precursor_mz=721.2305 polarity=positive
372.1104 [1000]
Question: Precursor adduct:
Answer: [2M+Na]+
Question: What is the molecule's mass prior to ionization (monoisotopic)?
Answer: 349.1209
Question: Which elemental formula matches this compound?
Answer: C15H19N5O3S
Question: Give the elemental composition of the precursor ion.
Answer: C30H38N10NaO6S2+
Question: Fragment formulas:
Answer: 372.1104 C15H19N5NaO3S+
Question: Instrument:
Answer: Bruker timsTOF Pro 2
Question: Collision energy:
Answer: 40 eV
Question: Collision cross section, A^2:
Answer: 251.0
